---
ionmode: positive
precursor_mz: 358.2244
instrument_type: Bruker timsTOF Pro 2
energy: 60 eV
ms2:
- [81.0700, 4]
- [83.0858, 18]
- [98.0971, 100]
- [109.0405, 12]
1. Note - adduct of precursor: [M+H]+
2. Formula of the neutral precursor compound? C19H27N5O2
3. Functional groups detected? amide; pyrazole
4. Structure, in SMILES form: Cn1cc(-c2nc(C3CCCCCN3C(=O)C3CCCCC3)no2)cn1
5. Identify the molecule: 1-cyclohexanecarbonyl-2-[5-(1-methyl-1H-pyrazol-4-yl)-1,2,4-oxadiazol-3-yl]azepane
